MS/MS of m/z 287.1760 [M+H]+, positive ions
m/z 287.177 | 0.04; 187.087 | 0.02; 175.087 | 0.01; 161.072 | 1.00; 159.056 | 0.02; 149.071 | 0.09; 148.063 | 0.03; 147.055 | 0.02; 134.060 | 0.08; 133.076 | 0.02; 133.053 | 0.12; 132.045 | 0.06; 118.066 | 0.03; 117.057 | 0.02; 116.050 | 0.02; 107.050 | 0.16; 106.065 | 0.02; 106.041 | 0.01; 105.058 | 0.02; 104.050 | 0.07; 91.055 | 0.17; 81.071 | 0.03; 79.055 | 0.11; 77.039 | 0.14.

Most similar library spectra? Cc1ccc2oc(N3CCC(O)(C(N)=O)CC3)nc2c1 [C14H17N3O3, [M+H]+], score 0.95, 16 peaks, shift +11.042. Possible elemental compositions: C10H22N8S (-0.3 ppm), C17H22N2O2 (+2.1 ppm), C7H20F2N8O2 (+3.5 ppm), C12H22F4N2O (+6.6 ppm); 16 CHNOPSFCl formulas within 10 ppm. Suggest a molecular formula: C17H22N2O2. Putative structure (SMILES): Cc1ccc2oc(N3CCC4(CCOCC4)CC3)nc2c1. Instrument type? Bruker timsTOF Pro 2. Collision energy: 60 eV. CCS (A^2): 170.9.
